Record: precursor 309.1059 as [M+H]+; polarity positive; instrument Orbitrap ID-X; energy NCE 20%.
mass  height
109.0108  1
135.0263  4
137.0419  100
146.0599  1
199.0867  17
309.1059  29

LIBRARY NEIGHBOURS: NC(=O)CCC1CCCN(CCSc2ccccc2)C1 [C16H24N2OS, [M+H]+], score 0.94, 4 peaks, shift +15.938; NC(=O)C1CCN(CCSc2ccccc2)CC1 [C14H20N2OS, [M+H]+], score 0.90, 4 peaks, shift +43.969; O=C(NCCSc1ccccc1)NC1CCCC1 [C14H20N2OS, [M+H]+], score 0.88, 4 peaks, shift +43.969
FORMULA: C18H16N2OS
FRAGMENTS: 199.0867 C12H11N2O+, 137.0419 C8H9S+, 135.0263 C8H7S+
GROUPS: amide, thioether, benzene ring, pyridine
SMILES: O=C(NCCSc1ccccc1)c1ccc2ccccc2n1
